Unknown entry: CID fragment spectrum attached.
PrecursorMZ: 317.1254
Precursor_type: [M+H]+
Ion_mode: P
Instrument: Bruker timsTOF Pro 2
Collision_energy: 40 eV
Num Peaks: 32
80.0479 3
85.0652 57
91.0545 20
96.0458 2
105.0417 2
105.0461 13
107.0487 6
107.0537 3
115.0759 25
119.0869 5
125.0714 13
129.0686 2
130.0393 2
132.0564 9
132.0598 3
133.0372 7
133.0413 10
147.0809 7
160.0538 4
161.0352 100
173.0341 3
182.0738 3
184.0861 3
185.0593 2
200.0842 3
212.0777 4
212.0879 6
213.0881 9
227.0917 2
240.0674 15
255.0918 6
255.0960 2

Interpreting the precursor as [M+H]+ gives M = 317.1254 - 1.0073, i.e. 316.1181 Da.
Candidates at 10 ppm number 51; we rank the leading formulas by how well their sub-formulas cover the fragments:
C15H16N4O4 +3.1 ppm, 96%
C9H17N8O3P +6.3 ppm, 95%
C10H17ClN8O2 +5.8 ppm, 94%
C12H20N4O4S -7.6 ppm, 93%
C13H13FN8O -4.8 ppm, 89%
Fragment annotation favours C15H16N4O4, with a +3.1 ppm error and RDBE of 10.
Given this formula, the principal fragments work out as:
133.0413 C7H5N2O+, loss of C8H12N2O3
125.0714 C6H9N2O+, loss of C9H8N2O3
115.0759 C6H11O2+, loss of C9H6N4O2
105.0461 C6H5N2+, loss of C9H12N2O4
85.0652 C5H9O+, loss of C10H8N4O3
So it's COC1(c2noc(-c3cccc4[nH]c(=O)[nH]c34)n2)CCOCC1, which fits C15H16N4O4.
